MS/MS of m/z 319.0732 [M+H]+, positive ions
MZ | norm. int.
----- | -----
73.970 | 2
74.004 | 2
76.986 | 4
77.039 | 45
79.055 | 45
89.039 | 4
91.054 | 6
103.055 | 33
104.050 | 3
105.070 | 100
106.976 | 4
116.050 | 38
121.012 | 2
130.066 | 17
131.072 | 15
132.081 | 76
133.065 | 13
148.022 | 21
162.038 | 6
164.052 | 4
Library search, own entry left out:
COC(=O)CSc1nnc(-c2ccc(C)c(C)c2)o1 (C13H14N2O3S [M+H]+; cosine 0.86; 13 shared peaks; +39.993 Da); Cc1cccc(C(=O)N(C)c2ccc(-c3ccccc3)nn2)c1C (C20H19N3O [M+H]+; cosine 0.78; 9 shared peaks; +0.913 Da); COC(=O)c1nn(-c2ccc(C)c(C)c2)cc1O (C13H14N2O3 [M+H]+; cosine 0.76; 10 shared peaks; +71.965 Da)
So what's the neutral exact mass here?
318.0650
So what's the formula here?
C13H13F3N2O2S
Unsaturation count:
7
What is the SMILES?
Cc1ccc(-c2nnc(SCC(O)C(F)(F)F)o2)cc1C
Identified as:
3-{[5-(3,4-dimethylphenyl)-1,3,4-oxadiazol-2-yl]sulfanyl}-1,1,1-trifluoropropan-2-ol
MS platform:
Bruker timsTOF Pro 2
Which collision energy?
60 eV
Collision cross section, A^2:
169.7
